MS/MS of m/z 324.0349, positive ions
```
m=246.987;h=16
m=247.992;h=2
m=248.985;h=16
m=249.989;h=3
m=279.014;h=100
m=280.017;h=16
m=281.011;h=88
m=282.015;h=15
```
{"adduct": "[M+H]+", "formula": "C13H14BrN3O2", "fragments": "279.014 C12H12BrN2O+; 246.987 C11H8BrN2+", "smiles": "COC1CC(C(N)=O)N(c2ccc(C#N)cc2Br)C1", "instrument": "Bruker timsTOF Pro 2", "collision_energy": "20 eV", "ccs": "163.0"}
